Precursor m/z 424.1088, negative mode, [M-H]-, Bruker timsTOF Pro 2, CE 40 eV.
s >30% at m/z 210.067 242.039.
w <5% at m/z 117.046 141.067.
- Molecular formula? C20H19N5O4S
- What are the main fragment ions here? 242.039 C12H8N3OS-; 210.067 C12H8N3O-
- Any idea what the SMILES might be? O=C(CSc1nnc(-c2ccco2)n1-c1ccccc1)NC(=O)CN1CCCC1=O
